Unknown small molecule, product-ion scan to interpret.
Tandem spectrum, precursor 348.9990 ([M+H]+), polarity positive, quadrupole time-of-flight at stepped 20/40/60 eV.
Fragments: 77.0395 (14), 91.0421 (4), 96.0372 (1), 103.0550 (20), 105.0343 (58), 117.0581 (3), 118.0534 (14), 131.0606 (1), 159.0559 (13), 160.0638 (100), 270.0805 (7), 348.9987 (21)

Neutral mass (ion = [M+H]+): 348.9990 - 1.0073 = 347.9917 Da.
The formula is C15H10BrFN2O2 (+2.2 ppm, RDBE 11).
Diagnostic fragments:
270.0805 C15H11FN2O2+, loss of a bromine radical (Br)
159.0559 C9H7N2O+, loss of C6H4BrFO
In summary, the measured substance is Fc1ccc(OCc2nnc(-c3ccccc3)o2)c(Br)c1, of composition C15H10BrFN2O2.
